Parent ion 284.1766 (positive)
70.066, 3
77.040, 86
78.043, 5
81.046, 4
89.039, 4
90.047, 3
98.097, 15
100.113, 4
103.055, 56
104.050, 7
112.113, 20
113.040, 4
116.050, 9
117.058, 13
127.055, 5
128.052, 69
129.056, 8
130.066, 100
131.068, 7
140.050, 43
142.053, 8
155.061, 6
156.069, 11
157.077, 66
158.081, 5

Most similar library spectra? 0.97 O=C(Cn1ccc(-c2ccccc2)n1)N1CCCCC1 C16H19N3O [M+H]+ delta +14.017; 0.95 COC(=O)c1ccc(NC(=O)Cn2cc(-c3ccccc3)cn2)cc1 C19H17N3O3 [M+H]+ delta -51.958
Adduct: [M+H]+
Neutral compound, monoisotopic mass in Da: 283.1685
Composition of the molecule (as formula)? C17H21N3O
Which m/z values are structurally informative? 77.040 = phenyl
Double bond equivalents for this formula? 9
What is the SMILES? CC1CCN(C(=O)Cn2ccc(-c3ccccc3)n2)CC1
Instrument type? Bruker timsTOF Pro 2
Energy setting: 60 eV
